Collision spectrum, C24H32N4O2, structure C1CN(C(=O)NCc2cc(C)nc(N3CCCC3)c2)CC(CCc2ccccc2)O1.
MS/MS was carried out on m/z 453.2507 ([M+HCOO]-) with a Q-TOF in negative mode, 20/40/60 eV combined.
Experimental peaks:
133.0648:1000 C9H9O-; 190.1229:388 C12H16NO-; 216.1144:210 C12H14N3O-;
407.1569:57; 407.2421:530 C24H31N4O2-
